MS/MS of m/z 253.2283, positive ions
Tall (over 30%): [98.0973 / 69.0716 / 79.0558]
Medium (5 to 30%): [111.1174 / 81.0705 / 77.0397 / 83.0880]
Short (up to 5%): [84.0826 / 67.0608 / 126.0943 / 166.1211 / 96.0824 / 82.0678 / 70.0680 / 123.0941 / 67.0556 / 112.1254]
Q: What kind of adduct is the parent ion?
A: [M+H]+
Q: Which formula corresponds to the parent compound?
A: C15H28N2O
Q: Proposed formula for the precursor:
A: C15H29N2O+
Q: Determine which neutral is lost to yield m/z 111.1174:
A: C7H14N2O
Q: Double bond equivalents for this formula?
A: 3
Q: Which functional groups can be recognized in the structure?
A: amide; secondary amine; piperidine
Q: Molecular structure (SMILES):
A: N(CC1CCCCN1)C(=O)C1(C)CCC(C)CC1
Q: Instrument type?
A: Bruker timsTOF Pro 2
Q: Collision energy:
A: 60 eV
Q: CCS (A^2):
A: 165.9
